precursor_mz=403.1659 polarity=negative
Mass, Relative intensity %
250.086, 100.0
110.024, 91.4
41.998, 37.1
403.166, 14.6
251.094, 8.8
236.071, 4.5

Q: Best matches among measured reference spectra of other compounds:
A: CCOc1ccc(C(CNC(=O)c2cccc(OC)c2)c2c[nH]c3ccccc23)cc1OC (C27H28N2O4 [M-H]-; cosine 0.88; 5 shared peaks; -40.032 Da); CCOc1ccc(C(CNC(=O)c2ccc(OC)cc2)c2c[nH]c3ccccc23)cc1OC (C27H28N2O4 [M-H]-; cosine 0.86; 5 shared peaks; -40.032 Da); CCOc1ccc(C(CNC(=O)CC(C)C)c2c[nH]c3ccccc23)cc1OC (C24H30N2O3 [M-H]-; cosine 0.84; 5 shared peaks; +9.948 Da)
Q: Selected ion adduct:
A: [M-H]-
Q: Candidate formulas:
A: C24H24N2O4 (-1.1 ppm), C18H25N6O3P (+1.5 ppm), C19H33ClN2OS2 (+2.2 ppm), C19H27F3N2O2S (-3.4 ppm), C12H27F2N6O5P (-4.2 ppm); 64 CHNOPSFCl formulas within 5 ppm
Q: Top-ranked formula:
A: C24H24N2O4
Q: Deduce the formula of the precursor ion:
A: C24H23N2O4-
Q: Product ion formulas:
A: 250.086 C16H12NO2-, 110.024 C5H4NO2-, 41.998 CNO-
Q: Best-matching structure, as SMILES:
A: CCOc1ccc(C(CNC(=O)c2ccco2)c2c[nH]c3ccccc23)cc1OC
Q: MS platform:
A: Orbitrap ID-X
Q: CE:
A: 30% (normalized)
